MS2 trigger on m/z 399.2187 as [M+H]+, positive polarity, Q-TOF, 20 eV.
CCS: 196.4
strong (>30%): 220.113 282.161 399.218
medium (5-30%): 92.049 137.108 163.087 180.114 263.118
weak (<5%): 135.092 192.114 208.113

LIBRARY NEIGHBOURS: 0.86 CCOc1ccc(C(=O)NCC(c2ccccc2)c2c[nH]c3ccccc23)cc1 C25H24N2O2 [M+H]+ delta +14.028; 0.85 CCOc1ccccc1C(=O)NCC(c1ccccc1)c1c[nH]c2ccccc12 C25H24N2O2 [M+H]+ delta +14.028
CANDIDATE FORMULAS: C25H26N4O (+1.9 ppm), C19H33F3O3S (+2.9 ppm), C17H30N6O3S (+3.6 ppm), C15H32F2N6S2 (+4.1 ppm), C18H23FN10 (+5.8 ppm); 69 CHNOPSFCl formulas within 10 ppm
FORMULA: C25H26N4O
FRAGMENTS: 282.161 C17H20N3O+, 263.118 C17H15N2O+, 220.113 C16H14N+, 192.114 C10H14N3O+, 180.114 C9H14N3O+, 163.087 C9H11N2O+, 137.108 C8H13N2+, 92.049 C6H6N+
SMILES: c1ccccc1C(CNC(=O)N(CC)Cc1ccncc1)c1c[nH]c2ccccc12
